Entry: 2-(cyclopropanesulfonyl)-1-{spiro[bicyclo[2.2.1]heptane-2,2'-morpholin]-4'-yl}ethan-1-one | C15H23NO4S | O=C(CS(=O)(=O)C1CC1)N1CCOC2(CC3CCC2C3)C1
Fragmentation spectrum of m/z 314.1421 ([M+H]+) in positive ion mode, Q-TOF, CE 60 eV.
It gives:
tall (>30%): [77.039	79.055]
medium (5-30%): [91.055	105.070	107.086	138.092	168.138]
short (<5%): [81.070	82.065	85.053	94.066	98.061	100.076	108.081	120.082	122.097	124.113]
CCS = 169.2
